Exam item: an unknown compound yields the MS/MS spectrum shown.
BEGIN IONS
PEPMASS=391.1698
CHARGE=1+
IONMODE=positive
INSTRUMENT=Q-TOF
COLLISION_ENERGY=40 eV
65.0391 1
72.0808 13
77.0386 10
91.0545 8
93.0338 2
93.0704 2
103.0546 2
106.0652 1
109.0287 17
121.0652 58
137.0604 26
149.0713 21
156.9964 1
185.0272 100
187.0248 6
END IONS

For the [M+H]+ case the neutral comes to 391.1698 - 1.0073 = 390.1625 Da.
Taking C20H26N2O4S from the 120 candidates at 10 ppm (+3.1 ppm error, RDBE 9).
Annotated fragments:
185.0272 C8H9O3S+, loss of C12H18N2O
121.0652 C8H9O+, loss of C12H18N2O3S
91.0545 C7H7+, loss of C13H20N2O4S
77.0386 C6H5+, loss of C14H22N2O4S; phenyl
72.0808 C4H10N+, loss of C16H17NO4S
Observed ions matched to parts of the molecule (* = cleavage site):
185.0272 *S(=O)(=O)c1ccc(OCC)cc1
121.0652 *c1ccc(OCC)cc1
91.0545 *c1ccccc1C
72.0808 *CN(*)CCC
Final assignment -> N-(2-methylphenyl)-2-(N-propyl-4-ethoxybenzenesulfonamido)acetamide, C20H26N2O4S, N(C(=O)CN(CCC)S(=O)(=O)c1ccc(OCC)cc1)c1ccccc1C
